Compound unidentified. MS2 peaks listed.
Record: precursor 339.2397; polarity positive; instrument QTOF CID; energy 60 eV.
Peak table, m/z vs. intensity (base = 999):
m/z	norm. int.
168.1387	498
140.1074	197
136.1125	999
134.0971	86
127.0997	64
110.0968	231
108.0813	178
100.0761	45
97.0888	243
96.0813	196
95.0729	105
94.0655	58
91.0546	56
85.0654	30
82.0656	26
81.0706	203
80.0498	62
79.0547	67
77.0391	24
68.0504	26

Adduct [M+H]+ -> M = 339.2397 - 1.0073 = 338.2324 Da
Tolerance 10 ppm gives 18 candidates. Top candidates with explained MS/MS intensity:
C10H30N10OS -0.2 ppm, 55%
C17H30N4O3 +1.9 ppm, 100%
C11H31N8O2P +4.9 ppm, 55%
C15H27FN8 -5.5 ppm, 75%
C13H26N10O +9.8 ppm, 100%
Coverage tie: C17H30N4O3 and C13H26N10O. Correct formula C17H30N4O3, mass error +1.9 ppm, RDBE 5.
Observed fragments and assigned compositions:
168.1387 C10H18NO+, loss of C7H13N3O2
140.1074 C8H14NO+, loss of C9H17N3O2
136.1125 C9H14N+, loss of C8H17N3O3
110.0968 C7H12N+, loss of C10H19N3O3
108.0813 C7H10N+, loss of C10H21N3O3
97.0888 C6H11N+, loss of C11H20N3O3
96.0813 C6H10N+, loss of C11H21N3O3
95.0729 C6H9N+, loss of C11H22N3O3
81.0706 C6H9+, loss of C11H22N4O3
Portions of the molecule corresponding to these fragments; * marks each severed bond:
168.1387 *C1CCCC1N1CCC(OC)C1
136.1125 *C1CCN(C2CCCC2*)C1
110.0968 *CN(C)C1CCCC1*
108.0813 *CN(C)C1CCCC1*
With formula C17H30N4O3, the structure that explains the spectrum is C1CN(C2CCCC2N(C)CC(=O)N2CCNC(=O)C2)CC1OC.
A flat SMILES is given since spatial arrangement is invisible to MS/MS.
